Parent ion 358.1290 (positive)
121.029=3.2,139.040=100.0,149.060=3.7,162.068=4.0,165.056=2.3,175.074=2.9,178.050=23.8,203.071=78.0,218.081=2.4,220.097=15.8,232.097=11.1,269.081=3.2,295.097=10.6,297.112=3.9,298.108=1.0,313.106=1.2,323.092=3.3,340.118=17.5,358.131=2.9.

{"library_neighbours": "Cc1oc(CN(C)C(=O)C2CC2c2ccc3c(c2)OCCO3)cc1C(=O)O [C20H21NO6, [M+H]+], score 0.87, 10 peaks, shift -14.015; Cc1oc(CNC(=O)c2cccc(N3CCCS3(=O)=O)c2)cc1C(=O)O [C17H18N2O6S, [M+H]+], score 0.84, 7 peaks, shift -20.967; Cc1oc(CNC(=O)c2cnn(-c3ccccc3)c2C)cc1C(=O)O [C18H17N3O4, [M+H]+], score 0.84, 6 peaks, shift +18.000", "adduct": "[M+H]+", "formula": "C19H19NO6", "fragments": "203.071 C12H11O3+, 178.050 C9H8NO3+, 139.040 C7H7O3+", "smiles": "Cc1oc(CNC(=O)C2CC2c2ccc3c(c2)OCCO3)cc1C(=O)O", "name": "5-({[2-(2,3-dihydro-1,4-benzodioxin-6-yl)cyclopropyl]formamido}methyl)-2-methylfuran-3-carboxylic acid", "instrument": "Bruker timsTOF Pro 2", "collision_energy": "20 eV", "ccs": "184.4"}
